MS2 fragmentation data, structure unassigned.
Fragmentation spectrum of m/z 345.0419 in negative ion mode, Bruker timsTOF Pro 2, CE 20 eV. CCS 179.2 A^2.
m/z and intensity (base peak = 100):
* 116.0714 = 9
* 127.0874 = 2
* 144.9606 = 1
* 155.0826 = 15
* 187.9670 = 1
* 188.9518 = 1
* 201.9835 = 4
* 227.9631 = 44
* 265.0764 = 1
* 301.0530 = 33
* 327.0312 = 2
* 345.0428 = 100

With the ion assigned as [M-H]-, the free molecule has mass 345.0419 + 1.0073 = 346.0492.
10 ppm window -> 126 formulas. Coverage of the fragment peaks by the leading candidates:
C14H16Cl2N2O4 +1.3 ppm, 100%
C13H16ClN2O5P +1.9 ppm, 100%
C11H15N4O5PS -2.6 ppm, 100%
Result: C14H16Cl2N2O4 (+1.3 ppm, RDBE 7). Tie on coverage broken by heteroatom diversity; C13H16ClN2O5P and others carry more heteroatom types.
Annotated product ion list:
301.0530 C13H15Cl2N2O2-, loss of carbon dioxide (CO2)
227.9631 C9H4Cl2NO2-, loss of C5H11NO2
201.9835 C8H6Cl2NO-, loss of C6H9NO3
155.0826 C7H11N2O2-, loss of C7H4Cl2O2
116.0714 C5H10NO2-, loss of C9H5Cl2NO2
Explained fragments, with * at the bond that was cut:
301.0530 *C(NC(=O)CNC(=O)c1ccc(Cl)c(Cl)c1)C(C)C
227.9631 *C(=O)CNC(=O)c1ccc(Cl)c(Cl)c1
201.9835 *CNC(=O)c1ccc(Cl)c(Cl)c1
116.0714 *NC(C(=O)O)C(C)C
The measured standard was (2S)-2-{2-[(3,4-dichlorophenyl)formamido]acetamido}-3-methylbutanoic acid (C14H16Cl2N2O4), SMILES CC(C)C(NC(=O)CNC(=O)c1ccc(Cl)c(Cl)c1)C(=O)O.
No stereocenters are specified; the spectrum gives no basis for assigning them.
